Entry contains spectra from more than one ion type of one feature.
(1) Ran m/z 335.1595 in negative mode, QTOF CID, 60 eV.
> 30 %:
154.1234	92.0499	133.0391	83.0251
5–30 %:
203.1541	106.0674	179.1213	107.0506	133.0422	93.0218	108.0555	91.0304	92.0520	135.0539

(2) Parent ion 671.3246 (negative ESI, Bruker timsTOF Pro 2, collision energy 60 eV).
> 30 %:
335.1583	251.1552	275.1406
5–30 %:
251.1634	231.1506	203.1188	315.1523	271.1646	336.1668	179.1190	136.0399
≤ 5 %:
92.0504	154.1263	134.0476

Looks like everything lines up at 336.1668 from 335.1595 as [M-H]-, 336.1659 from 671.3246 as [2M-H]- neutral.
Determine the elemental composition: C15H23F3N2O3
What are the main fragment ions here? from the [2M-H]- precursor, 335.1583 C15H22F3N2O3-, 315.1523 C15H21F2N2O3-, 275.1406 C15H19N2O3-, 231.1506 C14H19N2O-, 203.1188 C12H15N2O-
Chemical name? (3S,4S)-1-{[(cyclohexylmethyl)carbamoyl]methyl}-4-(trifluoromethyl)pyrrolidine-3-carboxylic acid
Enter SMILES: O=C(CN1CC(C(=O)O)C(C(F)(F)F)C1)NCC1CCCCC1
